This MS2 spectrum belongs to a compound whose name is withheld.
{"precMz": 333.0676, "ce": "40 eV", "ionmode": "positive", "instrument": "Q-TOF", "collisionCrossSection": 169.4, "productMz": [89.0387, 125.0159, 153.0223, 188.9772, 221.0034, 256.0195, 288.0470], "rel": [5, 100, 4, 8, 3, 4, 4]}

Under [M+H]+, neutral M equals 333.0676 - 1.0073 = 332.0603 Da.
Formula: C13H17ClN2O4S, +1.7 ppm, RDBE 6 (one of 102 candidates at 10 ppm).
Peak-by-peak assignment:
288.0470 C12H15ClNO3S+, loss of formamide (or NH3 + CO) (CH3NO)
256.0195 C11H11ClNO2S+, loss of C2H7NO2
188.9772 C7H6ClO2S+, loss of C6H12N2O2
125.0159 C7H6Cl+, loss of C6H12N2O4S; chlorobenzyl
89.0387 C7H5+, loss of C6H13ClN2O4S
Q: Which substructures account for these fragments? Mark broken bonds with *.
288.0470 *C1CC(OC)CN1S(=O)(=O)c1cc(Cl)ccc1C
256.0195 *C1CC(*)N(S(=O)(=O)c2cc(Cl)ccc2C)C1
188.9772 *S(=O)(=O)c1cc(Cl)ccc1C
125.0159 *c1cc(Cl)ccc1C
Solution: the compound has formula C13H17ClN2O4S and SMILES COC1CC(C(N)=O)N(S(=O)(=O)c2cc(Cl)ccc2C)C1.
